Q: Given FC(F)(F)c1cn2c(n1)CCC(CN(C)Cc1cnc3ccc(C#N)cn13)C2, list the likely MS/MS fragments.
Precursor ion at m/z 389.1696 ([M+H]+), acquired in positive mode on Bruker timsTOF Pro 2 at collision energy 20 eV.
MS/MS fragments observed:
369.164,1.00|389.170,0.77|156.056,0.17|349.157,0.08
CCS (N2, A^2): 180.2
